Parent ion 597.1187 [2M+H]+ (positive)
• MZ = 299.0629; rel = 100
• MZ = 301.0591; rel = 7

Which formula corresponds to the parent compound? C11H14N4O2S2
Precursor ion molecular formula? C22H29N8O4S4+
Main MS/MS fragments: 299.0629 C11H15N4O2S2+
Unsaturation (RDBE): 7
Instrument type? Bruker timsTOF Pro 2
Energy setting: 20 eV
Collision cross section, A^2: 228.5
